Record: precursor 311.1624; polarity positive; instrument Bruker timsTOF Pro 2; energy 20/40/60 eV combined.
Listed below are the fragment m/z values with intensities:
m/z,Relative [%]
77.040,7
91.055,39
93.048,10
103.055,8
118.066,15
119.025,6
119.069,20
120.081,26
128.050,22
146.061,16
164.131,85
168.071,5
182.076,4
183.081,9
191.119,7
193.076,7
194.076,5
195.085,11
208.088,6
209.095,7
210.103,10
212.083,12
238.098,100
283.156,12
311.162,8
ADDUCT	[M+H]+
NEUTRAL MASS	310.1542
PRECURSOR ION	C16H19N6O+
FORMULA	C16H18N6O
RDBE	11
SMILES	CN(C)CCc1ccc(NC(=O)c2cccn3nnnc23)cc1
